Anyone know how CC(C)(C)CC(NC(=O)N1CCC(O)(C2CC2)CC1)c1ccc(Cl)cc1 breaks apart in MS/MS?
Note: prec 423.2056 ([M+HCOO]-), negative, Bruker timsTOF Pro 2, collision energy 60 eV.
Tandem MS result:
297.1575 46
200.1108 41 C13H14NO-
164.9995 104 C8H4ClNO-
140.1091 480 C8H14NO-
113.0142 49
110.9998 366 C6H4Cl-
98.0610 148 C5H8NO-
96.0824 591 C6H10N-
93.0358 112 C6H5O-
83.0503 999 C5H7O-
